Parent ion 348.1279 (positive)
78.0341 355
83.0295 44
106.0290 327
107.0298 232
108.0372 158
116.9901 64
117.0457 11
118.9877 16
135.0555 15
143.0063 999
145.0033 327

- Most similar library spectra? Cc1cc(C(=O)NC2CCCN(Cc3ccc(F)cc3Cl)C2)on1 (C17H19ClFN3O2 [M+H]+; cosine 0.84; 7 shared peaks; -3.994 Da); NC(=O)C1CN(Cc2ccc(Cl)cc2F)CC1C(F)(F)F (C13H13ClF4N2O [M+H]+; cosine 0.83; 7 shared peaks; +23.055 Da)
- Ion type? [M+H]+
- Neutral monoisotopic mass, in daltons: 347.1201
- What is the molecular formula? C18H19ClFN3O
- How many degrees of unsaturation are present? 10
- Proposed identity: N-[(4-chloro-3-fluorophenyl)methyl]-1-(pyridine-4-carbonyl)piperidin-4-amine
- Annotated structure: O=C(c1ccncc1)N1CCC(NCc2ccc(Cl)c(F)c2)CC1
- MS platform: Bruker timsTOF Pro 2
- Collision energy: 60 eV
- Collision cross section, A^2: 183.3
